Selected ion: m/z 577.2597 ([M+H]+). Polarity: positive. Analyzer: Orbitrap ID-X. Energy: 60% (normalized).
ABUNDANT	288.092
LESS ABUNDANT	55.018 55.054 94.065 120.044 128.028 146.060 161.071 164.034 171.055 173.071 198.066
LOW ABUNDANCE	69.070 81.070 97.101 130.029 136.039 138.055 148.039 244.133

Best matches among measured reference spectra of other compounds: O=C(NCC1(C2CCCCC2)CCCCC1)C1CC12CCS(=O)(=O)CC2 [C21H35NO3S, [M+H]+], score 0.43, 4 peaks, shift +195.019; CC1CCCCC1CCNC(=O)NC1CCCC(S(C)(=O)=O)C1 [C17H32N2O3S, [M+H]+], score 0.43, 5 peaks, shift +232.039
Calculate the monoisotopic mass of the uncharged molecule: 576.2519
Formula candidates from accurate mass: C30H36N6O4S (+1.0 ppm), C38H37FO2S (+4.5 ppm), C21H35F2N10O5P (+4.6 ppm); 244 CHNOPSFCl formulas within 5 ppm
Empirical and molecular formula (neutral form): C30H36N6O4S
Which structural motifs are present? ester, amide, thioether, benzene ring, long alkyl chain
Putative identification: IL-15-IN-1
Tentative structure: CCOC(=O)c1cccc(NC(=O)CCCCCCCSc2nnc(Cc3nn(C)c(=O)c4ccccc34)n2C)c1
